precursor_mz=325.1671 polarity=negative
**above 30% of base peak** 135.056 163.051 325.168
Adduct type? [M-H]-. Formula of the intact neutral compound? C18H22N4O2. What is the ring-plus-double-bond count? 10. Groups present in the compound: amide, aniline nitrogen, benzene ring, piperazine, pyrimidine. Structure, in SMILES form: Cc1nc(C)c(CC(=O)N2CCN(c3ccccc3)CC2)c(=O)[nH]1. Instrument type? Bruker timsTOF Pro 2. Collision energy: 20/40/60 eV combined. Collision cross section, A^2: 180.9.
